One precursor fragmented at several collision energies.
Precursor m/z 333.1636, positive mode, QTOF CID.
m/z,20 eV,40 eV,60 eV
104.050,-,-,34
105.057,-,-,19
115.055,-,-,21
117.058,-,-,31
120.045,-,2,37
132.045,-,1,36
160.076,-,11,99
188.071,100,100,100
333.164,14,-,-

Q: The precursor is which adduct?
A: [M+H]+
Q: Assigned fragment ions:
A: 188.071 C11H10NO2+; 160.076 C10H10NO+; 132.045 C8H6NO+; 120.045 C7H6NO+; 117.058 C8H7N+; 115.055 C9H7+; 105.057 C7H7N+; 104.050 C7H6N+
Q: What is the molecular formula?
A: C18H24N2O2S
Q: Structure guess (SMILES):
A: CC1(C)CCN(C(=O)c2ccc(N3CCCC3=O)cc2)CCS1
Q: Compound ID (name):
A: 1-[4-(7,7-dimethyl-1,4-thiazepane-4-carbonyl)phenyl]pyrrolidin-2-one
